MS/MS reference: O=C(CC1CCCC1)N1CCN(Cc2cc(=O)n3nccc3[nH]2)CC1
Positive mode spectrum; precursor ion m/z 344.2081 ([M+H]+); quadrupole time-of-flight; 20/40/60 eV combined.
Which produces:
344.209:100 234.136:68 216.125:3 206.141:2 191.093:30 180.139:2 154.123:3 148.051:9 134.072:4 124.088:3 123.056:13 120.056:11 99.092:7 84.069:7 83.086:10 83.061:4
